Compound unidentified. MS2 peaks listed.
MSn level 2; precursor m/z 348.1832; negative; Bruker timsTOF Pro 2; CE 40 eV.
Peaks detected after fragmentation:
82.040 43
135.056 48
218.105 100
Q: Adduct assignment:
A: [M-H]-
Q: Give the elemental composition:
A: C20H23N5O
Q: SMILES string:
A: Cn1nccc1CCC(=O)Nc1ccnn1C1CCCc2ccccc21
Q: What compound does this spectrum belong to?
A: 3-(1-methyl-1H-pyrazol-5-yl)-N-[1-(1,2,3,4-tetrahydronaphthalen-1-yl)-1H-pyrazol-5-yl]propanamide
